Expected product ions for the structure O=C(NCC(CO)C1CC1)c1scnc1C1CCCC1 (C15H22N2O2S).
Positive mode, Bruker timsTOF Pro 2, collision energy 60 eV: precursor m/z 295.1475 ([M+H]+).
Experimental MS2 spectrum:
- +++ [> 30 %]: 77.0387 [C6H5+], 91.0544, 98.0062 [C4H4NS+], 112.0220 [C5H6NS+], 154.0693 [C8H12NS+]
- ++ [5–30 %]: 70.9952, 85.0108
CCS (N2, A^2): 173.4
